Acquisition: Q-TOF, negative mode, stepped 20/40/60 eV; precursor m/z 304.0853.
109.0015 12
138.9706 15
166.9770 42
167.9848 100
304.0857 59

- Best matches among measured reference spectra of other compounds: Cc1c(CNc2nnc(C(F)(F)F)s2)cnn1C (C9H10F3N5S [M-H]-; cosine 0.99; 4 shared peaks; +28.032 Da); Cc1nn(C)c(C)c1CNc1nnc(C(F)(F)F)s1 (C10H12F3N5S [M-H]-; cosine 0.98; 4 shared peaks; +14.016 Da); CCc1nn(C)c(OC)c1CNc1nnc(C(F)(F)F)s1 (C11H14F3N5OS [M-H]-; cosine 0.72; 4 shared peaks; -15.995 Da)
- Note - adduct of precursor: [M-H]-
- Top-ranked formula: C11H14F3N5S
- Elemental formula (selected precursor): C11H13F3N5S-
- Label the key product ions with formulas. 167.9848 C3HF3N3S-
- In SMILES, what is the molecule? CCn1nc(C)c(CNc2nnc(C(F)(F)F)s2)c1C
